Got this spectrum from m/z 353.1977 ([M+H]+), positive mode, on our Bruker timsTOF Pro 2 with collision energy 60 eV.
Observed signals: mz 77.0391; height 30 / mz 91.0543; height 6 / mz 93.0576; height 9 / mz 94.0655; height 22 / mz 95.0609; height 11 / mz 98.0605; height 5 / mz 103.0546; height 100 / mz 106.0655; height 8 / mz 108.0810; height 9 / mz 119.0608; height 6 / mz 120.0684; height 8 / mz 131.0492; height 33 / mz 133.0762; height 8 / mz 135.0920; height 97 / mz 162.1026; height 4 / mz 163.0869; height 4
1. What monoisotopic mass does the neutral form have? 352.1899
2. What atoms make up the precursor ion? C20H25N4O2+
3. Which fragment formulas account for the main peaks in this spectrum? 135.0920 C8H11N2+; 131.0492 C9H7O+; 103.0546 C8H7+
4. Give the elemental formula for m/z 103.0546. C8H7+
5. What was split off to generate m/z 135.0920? C12H14N2O2
6. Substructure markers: 91.0543 = benzyl/tropylium; 77.0391 = phenyl
7. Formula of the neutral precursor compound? C20H24N4O2
8. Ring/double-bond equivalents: 11
9. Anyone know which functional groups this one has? amide, lactam, benzene ring, pyrazole
10. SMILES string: C1CC(C(=O)N2CCNC(=O)CC2c2ccccc2)Cc2c1cnn2C
